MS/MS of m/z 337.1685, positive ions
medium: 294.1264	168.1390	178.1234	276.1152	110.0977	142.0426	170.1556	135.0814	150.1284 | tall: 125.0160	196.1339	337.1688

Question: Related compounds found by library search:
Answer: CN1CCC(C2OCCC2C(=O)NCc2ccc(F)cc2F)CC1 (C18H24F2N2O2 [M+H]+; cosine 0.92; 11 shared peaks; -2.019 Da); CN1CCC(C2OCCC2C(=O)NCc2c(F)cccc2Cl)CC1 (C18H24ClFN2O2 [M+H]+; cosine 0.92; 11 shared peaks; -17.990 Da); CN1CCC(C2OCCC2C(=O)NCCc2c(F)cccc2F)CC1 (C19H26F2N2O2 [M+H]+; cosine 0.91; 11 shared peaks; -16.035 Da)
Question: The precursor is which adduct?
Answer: [M+H]+
Question: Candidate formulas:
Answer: C18H25ClN2O2 (+2.3 ppm), C17H30Cl2O2 (-3.2 ppm), C14H29N2O3PS (-7.2 ppm), C9H18F2N10O2 (+8.9 ppm), C8H20F4N8O2 (-9.9 ppm); 45 CHNOPSFCl formulas within 10 ppm
Question: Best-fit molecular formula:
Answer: C18H25ClN2O2
Question: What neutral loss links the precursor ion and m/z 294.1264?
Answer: C2H5N
Question: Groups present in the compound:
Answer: amide; tertiary amine; benzene ring; piperidine; aryl chloride
Question: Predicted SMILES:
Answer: CN1CCC(C2OCCC2C(=O)NCc2ccccc2Cl)CC1
Question: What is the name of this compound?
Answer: (2R,3S)-N-[(2-chlorophenyl)methyl]-2-(1-methylpiperidin-4-yl)oxolane-3-carboxamide
Question: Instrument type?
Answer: Bruker timsTOF Pro 2
Question: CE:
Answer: 40 eV
Question: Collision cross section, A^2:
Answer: 177.4
